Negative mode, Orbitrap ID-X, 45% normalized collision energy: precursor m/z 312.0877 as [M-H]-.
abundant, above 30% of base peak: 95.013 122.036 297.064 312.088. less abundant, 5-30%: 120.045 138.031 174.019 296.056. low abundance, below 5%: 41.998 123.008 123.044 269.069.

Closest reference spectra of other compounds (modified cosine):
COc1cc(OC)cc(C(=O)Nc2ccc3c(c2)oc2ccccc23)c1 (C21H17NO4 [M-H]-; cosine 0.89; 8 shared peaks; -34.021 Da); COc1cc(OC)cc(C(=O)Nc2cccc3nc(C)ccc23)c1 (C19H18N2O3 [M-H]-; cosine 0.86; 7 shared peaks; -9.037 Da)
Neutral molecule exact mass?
313.0950
Molecular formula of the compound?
C17H15NO5
Assigned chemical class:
Organoheterocyclic compounds / Isocoumarans
What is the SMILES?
COc1cc(OC)cc(C(=O)Nc2ccc3c(c2)COC3=O)c1
